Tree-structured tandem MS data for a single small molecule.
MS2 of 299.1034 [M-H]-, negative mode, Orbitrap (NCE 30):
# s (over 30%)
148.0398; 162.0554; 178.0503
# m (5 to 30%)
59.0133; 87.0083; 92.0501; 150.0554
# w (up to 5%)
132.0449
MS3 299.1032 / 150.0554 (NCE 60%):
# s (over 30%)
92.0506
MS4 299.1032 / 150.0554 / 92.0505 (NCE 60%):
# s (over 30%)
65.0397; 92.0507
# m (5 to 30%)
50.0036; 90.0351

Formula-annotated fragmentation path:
C16H15N2O4-, minus C8H7NO2 gives C8H8NO2-, minus C2H2O2 gives C6H6N-
Which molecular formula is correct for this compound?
C16H16N2O4
What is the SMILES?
O=C(Nc1ccccc1)C(O)C(O)C(=O)Nc1ccccc1
